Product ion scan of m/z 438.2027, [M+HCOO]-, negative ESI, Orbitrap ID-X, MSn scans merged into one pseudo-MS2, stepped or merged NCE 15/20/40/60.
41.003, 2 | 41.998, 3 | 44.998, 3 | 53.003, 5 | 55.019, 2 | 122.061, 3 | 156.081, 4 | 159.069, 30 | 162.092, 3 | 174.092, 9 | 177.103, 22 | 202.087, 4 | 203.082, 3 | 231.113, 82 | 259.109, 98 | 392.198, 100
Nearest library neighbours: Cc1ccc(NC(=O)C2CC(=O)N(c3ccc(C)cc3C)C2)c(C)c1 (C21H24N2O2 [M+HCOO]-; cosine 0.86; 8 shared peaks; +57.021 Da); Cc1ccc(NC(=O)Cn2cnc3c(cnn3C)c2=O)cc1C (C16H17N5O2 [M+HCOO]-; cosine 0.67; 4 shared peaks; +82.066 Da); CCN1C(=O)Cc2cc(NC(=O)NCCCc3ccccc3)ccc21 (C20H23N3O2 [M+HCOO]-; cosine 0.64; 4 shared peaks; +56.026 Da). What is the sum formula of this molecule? C23H27N3O3. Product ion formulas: 392.198 C23H26N3O3-; 259.109 C14H15N2O3-; 231.113 C13H15N2O2-; 202.087 C12H12NO2-; 177.103 C10H13N2O-; 174.092 C11H12NO-; 159.069 C10H9NO-; 53.003 C3HO-. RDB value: 12. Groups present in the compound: amide; lactam; benzene ring. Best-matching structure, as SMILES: CCc1ccccc1N1CC(C(=O)Nc2ccc(CC(=O)N(C)C)cc2)CC1=O. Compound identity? N-{4-[(dimethylcarbamoyl)methyl]phenyl}-1-(2-ethylphenyl)-5-oxopyrrolidine-3-carboxamide.
